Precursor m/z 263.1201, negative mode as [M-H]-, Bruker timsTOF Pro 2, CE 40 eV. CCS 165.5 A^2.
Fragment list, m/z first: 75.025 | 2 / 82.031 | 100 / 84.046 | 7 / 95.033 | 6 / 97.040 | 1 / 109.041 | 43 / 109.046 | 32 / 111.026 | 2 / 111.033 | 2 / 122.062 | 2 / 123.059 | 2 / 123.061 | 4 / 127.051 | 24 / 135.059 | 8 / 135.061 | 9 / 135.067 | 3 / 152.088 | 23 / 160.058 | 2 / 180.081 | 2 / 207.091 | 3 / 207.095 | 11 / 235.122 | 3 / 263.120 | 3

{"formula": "C14H17FN2O2", "smiles": "O=C1CCC(C(=O)NCCCc2cccc(F)c2)N1"}
